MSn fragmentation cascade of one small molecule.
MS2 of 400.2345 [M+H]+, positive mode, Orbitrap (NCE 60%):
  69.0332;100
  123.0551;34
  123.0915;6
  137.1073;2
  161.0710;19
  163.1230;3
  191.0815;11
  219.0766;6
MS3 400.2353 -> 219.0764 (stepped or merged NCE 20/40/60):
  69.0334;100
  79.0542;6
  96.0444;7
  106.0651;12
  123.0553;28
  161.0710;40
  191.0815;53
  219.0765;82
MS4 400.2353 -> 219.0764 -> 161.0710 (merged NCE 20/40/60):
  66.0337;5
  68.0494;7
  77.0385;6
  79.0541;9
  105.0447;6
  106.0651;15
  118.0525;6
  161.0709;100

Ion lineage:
C21H30N5O3+ -(C10H19N3)-> C11H11N2O3+ -(C2H2O2)-> C9H9N2O+
Composition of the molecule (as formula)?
C21H29N5O3
Putative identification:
N-[6-({METHYL[3-(1,3,5-TRIMETHYL-1H-PYRAZOL-4-YL)PROPYL]CARBAMOYL}METHOXY)PYRIDIN-3-YL]CYCLOPROPANECARBOXAMIDE
Which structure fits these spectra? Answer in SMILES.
c1cc(NC(=O)C2CC2)cnc1OCC(=O)N(C)CCCc1c(C)nn(C)c1C
